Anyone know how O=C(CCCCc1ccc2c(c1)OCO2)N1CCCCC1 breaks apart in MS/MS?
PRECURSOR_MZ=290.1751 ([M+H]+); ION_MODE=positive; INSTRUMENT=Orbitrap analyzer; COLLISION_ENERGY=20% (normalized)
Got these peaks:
86.096 [99]
161.059 [4]
168.138 [4]
205.086 [9]
290.175 [100]
